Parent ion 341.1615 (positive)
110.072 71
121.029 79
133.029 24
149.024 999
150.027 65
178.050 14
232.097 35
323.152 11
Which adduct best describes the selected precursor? [M+H]+
Formulas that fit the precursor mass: C18H20N4O3 (+2.0 ppm), C10H21F5N4O3 (+2.5 ppm), C15H24ClF3N2O (+3.8 ppm), C10H24N6O5S (+3.9 ppm); 50 CHNOPSFCl formulas within 10 ppm
What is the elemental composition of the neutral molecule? C18H20N4O3
Which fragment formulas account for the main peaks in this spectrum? 149.024 C8H5O3+, 121.029 C7H5O2+, 110.072 C5H8N3+
Top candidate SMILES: CN(c1cccnn1)C1CCN(C(=O)c2cccc(C(=O)O)c2)CC1
Instrument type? Bruker timsTOF Pro 2
Which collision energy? 40 eV
Collision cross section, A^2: 176.1
